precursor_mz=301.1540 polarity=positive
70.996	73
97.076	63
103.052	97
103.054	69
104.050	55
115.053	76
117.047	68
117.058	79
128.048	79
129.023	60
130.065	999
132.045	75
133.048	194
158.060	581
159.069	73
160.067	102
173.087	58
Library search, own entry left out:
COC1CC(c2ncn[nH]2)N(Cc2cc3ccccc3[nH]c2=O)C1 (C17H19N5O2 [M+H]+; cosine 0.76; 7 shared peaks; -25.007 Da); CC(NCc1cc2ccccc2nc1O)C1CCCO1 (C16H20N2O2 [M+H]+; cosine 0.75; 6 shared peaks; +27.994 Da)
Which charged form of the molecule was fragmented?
[M+H]+
Formulas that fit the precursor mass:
C14H24ClF3O (-0.2 ppm), C17H20N2O3 (-2.2 ppm), C17H23ClF2 (+3.6 ppm), C12H23F3N2OS (-5.3 ppm), C14H21FN2O4 (-6.0 ppm); 30 CHNOPSFCl formulas within 10 ppm
Predicted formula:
C17H20N2O3
Assign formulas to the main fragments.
158.060 C10H8NO+; 130.065 C9H8N+; 117.058 C8H7N+
What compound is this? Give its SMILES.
CN(CC1CC(O)C1)C(=O)Cc1cc2ccccc2[nH]c1=O
Instrument:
Bruker timsTOF Pro 2
Energy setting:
60 eV
Collision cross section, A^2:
172.5
